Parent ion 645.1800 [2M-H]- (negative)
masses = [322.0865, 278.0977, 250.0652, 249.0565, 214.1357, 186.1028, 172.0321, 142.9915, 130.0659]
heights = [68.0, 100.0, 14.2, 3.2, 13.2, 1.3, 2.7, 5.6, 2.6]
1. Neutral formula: C14H17N3O4S
2. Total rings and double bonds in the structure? 8
3. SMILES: CCn1cc(S(=O)(=O)Nc2cccc(CC(=O)O)c2)nc1C
4. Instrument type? Bruker timsTOF Pro 2
5. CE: 20/40/60 eV combined
6. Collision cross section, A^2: 236.0
